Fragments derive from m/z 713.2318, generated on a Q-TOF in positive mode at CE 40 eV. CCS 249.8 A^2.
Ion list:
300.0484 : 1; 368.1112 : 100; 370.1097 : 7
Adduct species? [2M+Na]+
Mass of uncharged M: 345.1210
What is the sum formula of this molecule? C16H21F2NO3S
